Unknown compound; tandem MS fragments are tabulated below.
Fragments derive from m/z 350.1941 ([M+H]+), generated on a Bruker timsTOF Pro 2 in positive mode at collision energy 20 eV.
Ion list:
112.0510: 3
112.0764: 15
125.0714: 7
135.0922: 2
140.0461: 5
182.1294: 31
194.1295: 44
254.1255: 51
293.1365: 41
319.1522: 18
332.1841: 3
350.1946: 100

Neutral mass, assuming [M+H]+: 350.1941 - 1.0073 = 349.1868 Da.
33 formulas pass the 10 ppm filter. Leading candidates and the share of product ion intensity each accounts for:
C15H23N7O3 +1.7 ppm, 100%
C15H31N3O2S2 +3.0 ppm, 77%
C12H27ClF3N5O +3.4 ppm, 53%
C15H28FN3O3S +9.4 ppm, 72%
C15H23N7O3 is favoured by the fragmentation data (+1.7 ppm; RDBE 8).
Product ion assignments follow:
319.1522 C14H19N6O3+, loss of methylamine (CH5N)
293.1365 C12H17N6O3+, loss of C3H7N
254.1255 C10H16N5O3+, loss of C5H8N2
194.1295 C10H16N3O+, loss of C5H8N4O2
182.1294 C9H16N3O+, loss of C6H8N4O2
Substructures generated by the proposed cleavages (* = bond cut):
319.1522 *CCOC(CNC(=O)Cn1ncn(C)c1=O)C(*)c1ccnn1C
293.1365 *OC(CNC(=O)Cn1ncn(C)c1=O)C(*)c1ccnn1C
194.1295 *CC1OCCN(C)C1c1ccnn1C
182.1294 *C1OCCN(C)C1c1ccnn1C
Correct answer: c1(=O)n(C)cnn1CC(=O)NCC1OCCN(C)C1c1ccnn1C with formula C15H23N7O3
Note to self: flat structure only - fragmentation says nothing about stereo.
